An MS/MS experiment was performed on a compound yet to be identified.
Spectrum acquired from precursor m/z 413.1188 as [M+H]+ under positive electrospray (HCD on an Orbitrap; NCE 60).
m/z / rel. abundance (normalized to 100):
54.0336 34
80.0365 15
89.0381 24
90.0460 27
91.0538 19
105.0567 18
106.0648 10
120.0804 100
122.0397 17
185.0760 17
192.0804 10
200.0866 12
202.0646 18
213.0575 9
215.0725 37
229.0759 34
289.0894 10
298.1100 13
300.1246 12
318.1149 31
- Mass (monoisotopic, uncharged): 412.1118
- Assign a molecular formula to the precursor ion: C19H18FN6O2S+
- List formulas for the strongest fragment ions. 318.1149 C18H13FN5+; 215.0725 C11H8FN4+; 89.0381 C7H5+
- m/z 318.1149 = C18H13FN5+
- Precursor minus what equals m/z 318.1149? CH5NO2S
- Class-specific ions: 91.0538 = benzyl/tropylium
- Write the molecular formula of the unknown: C19H17FN6O2S
- rdbe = 14
- Substructure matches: aniline nitrogen; sulfonamide; benzene ring; aryl fluoride
- Assigned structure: CNS(=O)(=O)c1ccc(CNc2ccc3nnc(-c4ccccc4F)n3n2)cc1
